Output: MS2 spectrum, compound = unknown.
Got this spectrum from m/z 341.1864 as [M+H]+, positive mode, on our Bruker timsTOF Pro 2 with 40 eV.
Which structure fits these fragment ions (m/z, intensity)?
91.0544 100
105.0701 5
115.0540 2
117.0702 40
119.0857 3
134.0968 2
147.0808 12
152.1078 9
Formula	C20H24N2O3
Smiles	CC(NC(=O)NC(CO)Cc1ccccc1)C1COc2ccccc21
